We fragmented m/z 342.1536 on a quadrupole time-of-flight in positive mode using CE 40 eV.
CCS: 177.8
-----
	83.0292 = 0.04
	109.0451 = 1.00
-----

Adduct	[M+H]+
Neutral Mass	341.1461
Formula	C17H24FNO3S
Fragments	109.0451 C7H6F+
Rdbe	6
Smiles	CC(C(=O)NCC1CCCCC1)S(=O)(=O)Cc1ccc(F)cc1
